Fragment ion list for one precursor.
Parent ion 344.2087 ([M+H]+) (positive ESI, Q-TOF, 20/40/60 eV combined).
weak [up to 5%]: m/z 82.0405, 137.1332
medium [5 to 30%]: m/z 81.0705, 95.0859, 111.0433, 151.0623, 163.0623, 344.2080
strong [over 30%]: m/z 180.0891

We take [M+H]+, so the intact neutral weighs 344.2087 - 1.0073 = 343.2014 Da.
Elemental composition C18H25N5O2 (+1.7 ppm, RDBE 9), picked from 29 formulas within 10 ppm.
The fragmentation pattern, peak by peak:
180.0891 C7H10N5O+, loss of C11H16O
163.0623 C7H7N4O+, loss of C11H19NO
151.0623 C6H7N4O+, loss of C12H19NO
137.1332 C10H17+, loss of C8H9N5O2
95.0859 C7H11+, loss of C11H15N5O2
81.0705 C6H9+, loss of C12H17N5O2
Rough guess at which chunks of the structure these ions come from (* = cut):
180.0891 *NCCc1nnc2c(=O)[nH]ccn12
163.0623 *CCc1nnc2c(=O)[nH]ccn12
151.0623 *Cc1nnc2c(=O)[nH]ccn12
137.1332 *C1CCC2CCCCC2C1
Hence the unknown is O=C(NCCc1nnc2c(=O)[nH]ccn12)C1CCC2CCCCC2C1, corresponding to C18H25N5O2.
